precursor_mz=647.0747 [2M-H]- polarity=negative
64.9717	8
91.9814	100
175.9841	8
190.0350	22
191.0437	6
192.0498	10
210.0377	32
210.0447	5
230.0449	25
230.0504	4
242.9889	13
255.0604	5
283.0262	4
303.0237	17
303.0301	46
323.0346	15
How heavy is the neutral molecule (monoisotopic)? 324.0414. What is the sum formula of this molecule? C11H14F2N2O3S2. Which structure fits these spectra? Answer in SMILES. CNS(=O)(=O)c1csc(C(=O)N(CC(F)F)C2CC2)c1. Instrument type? Bruker timsTOF Pro 2. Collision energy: 60 eV. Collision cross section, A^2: 228.2.
